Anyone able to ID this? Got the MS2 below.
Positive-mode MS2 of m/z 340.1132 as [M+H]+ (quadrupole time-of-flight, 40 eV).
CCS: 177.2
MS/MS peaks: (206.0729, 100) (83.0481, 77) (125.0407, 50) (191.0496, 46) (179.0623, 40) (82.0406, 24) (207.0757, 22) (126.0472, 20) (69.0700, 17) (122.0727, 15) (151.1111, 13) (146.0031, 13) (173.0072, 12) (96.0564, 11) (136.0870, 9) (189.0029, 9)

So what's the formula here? C15H18FN3O3S. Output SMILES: COc1cc(S(=O)(=O)Nc2ccnn2C(C)C2CC2)ccc1F. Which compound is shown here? N-[1-(1-cyclopropylethyl)-1H-pyrazol-5-yl]-4-fluoro-3-methoxybenzene-1-sulfonamide.
